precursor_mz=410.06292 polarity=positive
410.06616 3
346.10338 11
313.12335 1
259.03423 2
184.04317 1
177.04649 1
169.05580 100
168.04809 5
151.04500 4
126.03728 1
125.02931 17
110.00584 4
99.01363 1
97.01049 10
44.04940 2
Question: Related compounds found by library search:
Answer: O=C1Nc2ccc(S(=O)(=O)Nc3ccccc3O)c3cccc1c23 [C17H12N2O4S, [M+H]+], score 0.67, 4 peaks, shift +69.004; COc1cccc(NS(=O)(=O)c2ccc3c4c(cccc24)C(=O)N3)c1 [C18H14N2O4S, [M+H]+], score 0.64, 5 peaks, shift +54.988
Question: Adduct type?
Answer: [M+H]+
Question: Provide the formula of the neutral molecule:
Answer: C17H16FN3O4S2
Question: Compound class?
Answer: Isoquinolines and derivatives / Isoquinolones and derivatives
Question: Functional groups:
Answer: alcohol, aniline nitrogen, sulfonamide, benzene ring, pyridine, pyrrolidine, thiophene
Question: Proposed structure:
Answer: O=c1[nH]ccc2cc(F)c(NS(=O)(=O)c3ccc(N4CCC(O)C4)s3)cc12
Question: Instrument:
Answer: Orbitrap ID-X
Question: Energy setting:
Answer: stepped or merged NCE 15/20/60
